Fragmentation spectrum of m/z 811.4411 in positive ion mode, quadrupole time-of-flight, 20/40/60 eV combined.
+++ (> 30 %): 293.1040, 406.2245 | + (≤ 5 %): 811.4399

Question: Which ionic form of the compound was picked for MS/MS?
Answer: [2M+H]+
Question: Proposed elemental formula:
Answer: C23H27N5O2
Question: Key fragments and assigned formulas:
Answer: 406.2245 C23H28N5O2+, 293.1040 C16H13N4O2+
Question: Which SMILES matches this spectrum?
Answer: c1nn(C)c2ncc(C(=O)Nc3cc(C(=O)N4CC(C)CC(C)C4)ccc3C)cc12
